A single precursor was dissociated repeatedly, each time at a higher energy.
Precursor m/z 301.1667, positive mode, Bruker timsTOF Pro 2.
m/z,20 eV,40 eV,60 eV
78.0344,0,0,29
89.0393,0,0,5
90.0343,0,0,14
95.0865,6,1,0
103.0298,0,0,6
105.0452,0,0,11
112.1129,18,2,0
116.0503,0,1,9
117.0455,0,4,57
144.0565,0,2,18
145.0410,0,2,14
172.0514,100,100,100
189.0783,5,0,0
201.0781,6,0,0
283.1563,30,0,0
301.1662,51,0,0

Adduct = [M+H]+
Fragments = 283.1563 C16H19N4O+; 172.0514 C9H6N3O+; 144.0565 C8H6N3+; 112.1129 C7H14N+; 78.0344 C5H4N+
Formula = C16H20N4O2
Smiles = n1(-c2cccnc2)cc(C(=O)N2CCCC2(CC)CO)cn1
